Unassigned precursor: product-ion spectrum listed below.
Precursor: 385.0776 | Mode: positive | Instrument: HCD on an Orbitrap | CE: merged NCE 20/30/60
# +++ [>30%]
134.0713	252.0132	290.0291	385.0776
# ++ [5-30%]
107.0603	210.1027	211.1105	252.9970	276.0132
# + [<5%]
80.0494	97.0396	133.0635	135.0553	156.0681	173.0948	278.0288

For [M+H]+ the neutral molecule weighs 385.0776 - 1.0073 = 384.0703.
The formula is C17H17BrN6 (+1.3 ppm, RDBE 12).
Proposed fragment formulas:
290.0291 C13H13BrN3+, loss of C4H5N3
252.0132 C10H11BrN3+, loss of C7H7N3
211.1105 C13H13N3+, loss of C4H5BrN3
134.0713 C7H8N3+, loss of C10H10BrN3
107.0603 C6H7N2+, loss of C11H11BrN4
Pretty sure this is 6-bromo-5,7-dimethyl-N-[1-(pyrazin-2-yl)azetidin-3-yl]-1,8-naphthyridin-2-amine, C17H17BrN6, SMILES Cc1nc2nc(NC3CN(c4cnccn4)C3)ccc2c(C)c1Br.
